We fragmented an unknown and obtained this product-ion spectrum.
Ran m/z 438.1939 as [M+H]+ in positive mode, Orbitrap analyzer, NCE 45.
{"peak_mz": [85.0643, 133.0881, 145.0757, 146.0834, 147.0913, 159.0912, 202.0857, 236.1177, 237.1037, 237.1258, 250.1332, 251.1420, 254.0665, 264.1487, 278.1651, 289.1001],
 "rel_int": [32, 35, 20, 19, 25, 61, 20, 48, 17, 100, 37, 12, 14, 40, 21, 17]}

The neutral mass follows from [M+H]+ as 438.1939 - 1.0073 = 437.1866 Da.
Elemental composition C23H27N5O2S (-4.4 ppm, RDBE 13), picked from 75 formulas within 5 ppm.
Observed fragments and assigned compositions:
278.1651 C18H20N3+, loss of C5H8N2O2S
159.0912 C10H11N2+, loss of C13H17N3O2S
147.0913 C9H11N2+, loss of C14H17N3O2S
146.0834 C9H10N2+, loss of C14H18N3O2S
145.0757 C9H9N2+, loss of C14H19N3O2S
Answer: 1-ETHYL-N-{3-[2-(1-PROPYL-1H-1,3-BENZODIAZOL-2-YL)ETHYL]PHENYL}-1H-PYRAZOLE-4-SULFONAMIDE; C23H27N5O2S; CCCn1c(CCc2cccc(NS(=O)(=O)c3cnn(CC)c3)c2)nc2ccccc21
